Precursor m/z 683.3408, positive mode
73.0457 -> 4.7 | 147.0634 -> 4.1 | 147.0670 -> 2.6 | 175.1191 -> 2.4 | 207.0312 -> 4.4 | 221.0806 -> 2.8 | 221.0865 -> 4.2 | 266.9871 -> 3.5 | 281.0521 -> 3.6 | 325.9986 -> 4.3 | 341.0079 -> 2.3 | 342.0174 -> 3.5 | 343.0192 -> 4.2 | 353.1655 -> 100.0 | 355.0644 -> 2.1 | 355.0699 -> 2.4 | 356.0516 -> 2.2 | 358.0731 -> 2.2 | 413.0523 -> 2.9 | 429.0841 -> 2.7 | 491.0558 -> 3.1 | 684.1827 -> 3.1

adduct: [2M+Na]+
formula: C16H24F2N2O3
fragments: 73.0457 C4H6F+
smiles: NC(=O)C1CCOC1CC1CCN(C(=O)C2CC(F)(F)C2)CC1
instrument: Bruker timsTOF Pro 2
collision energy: stepped 20/40/60 eV
ccs: 240.3
